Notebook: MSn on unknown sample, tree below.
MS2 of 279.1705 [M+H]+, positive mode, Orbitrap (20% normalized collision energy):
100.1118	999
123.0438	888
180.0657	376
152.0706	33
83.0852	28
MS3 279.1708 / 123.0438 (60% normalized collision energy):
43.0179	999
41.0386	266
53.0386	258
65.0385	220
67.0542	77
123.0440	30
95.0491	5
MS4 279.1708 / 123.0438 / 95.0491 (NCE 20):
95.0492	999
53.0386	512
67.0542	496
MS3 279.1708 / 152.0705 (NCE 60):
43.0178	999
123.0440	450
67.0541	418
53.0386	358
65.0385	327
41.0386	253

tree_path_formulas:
C15H23N2O3+, minus C8H16N2O gives C7H7O2+, minus CO gives C6H7O+
C15H23N2O3+, minus C7H13NO gives C8H10NO2+
FORMULA: C15H22N2O3
SMILES: Cc1coc(C)c1C(=O)NCC(=O)NC1CCCCC1
NAME: N-cyclohexyl-2-[(2,4-dimethylfuran-3-yl)formamido]acetamide
